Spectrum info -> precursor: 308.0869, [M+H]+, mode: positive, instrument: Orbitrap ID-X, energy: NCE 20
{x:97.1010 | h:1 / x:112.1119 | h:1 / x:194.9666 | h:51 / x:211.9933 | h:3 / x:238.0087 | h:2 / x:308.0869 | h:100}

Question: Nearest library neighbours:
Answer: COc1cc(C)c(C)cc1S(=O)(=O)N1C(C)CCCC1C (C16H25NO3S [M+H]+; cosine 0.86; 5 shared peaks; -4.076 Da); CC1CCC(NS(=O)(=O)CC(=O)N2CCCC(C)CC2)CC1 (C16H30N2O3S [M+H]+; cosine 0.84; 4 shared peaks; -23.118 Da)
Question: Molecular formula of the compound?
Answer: C16H18ClNOS
Question: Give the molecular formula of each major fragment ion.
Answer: 194.9666 C9H4ClOS+
Question: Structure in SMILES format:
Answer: CC1CCCC(C)N1C(=O)c1sc2ccccc2c1Cl
